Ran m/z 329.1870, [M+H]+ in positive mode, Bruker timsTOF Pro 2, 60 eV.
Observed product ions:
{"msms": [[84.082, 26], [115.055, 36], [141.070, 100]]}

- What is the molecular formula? C19H24N2O3
- Proposed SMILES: O=C(NCc1cccc2ccccc12)N1CCCC(OCCO)C1
- Name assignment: 3-(2-hydroxyethoxy)-N-[(naphthalen-1-yl)methyl]piperidine-1-carboxamide
